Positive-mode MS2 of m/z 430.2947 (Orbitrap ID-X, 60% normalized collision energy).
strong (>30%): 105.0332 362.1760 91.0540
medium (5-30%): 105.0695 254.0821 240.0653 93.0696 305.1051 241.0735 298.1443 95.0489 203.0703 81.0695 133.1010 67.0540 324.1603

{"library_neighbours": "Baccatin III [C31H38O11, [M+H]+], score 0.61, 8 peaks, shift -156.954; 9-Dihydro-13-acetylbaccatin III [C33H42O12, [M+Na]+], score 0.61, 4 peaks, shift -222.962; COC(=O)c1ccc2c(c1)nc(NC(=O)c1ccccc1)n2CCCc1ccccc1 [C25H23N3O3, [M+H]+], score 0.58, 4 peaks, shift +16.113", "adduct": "[M+H-2H2O]+", "formula": "C26H43NO6", "class": "Lipids and lipid-like molecules > Steroids and steroid derivatives > Bile acids, alcohols and derivatives", "np_class": "Terpenoids; Steroids", "smiles": "CC(CCC(=O)NCC(=O)O)C1CCC2C3C(O)CC4CC(O)CCC4(C)C3CC(O)C12C", "name": "Glycocholic acid"}
